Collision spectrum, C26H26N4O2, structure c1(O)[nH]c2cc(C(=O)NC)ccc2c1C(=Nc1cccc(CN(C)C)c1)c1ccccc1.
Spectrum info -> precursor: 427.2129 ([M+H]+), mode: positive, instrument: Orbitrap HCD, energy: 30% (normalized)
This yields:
222.0913 3
279.1128 9
297.1387 20
325.1334 66
351.1129 8
382.1551 100
396.1711 3
427.2126 5
